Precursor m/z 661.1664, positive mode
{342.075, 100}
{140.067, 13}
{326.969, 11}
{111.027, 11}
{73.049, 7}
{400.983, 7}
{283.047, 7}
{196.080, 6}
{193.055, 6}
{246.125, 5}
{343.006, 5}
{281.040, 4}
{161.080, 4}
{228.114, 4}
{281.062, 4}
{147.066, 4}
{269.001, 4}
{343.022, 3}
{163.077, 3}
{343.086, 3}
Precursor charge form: [2M+Na]+. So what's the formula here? C16H17NO4S. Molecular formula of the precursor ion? C32H34N2NaO8S2+. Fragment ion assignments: 111.027 C6H7S+. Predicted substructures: amide; methoxy; benzene ring; thiophene. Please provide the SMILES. COc1cc(C(=O)NC(C)c2cccs2)cc2c1OCCO2. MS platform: Bruker timsTOF Pro 2. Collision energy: 60 eV. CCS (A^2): 239.1.
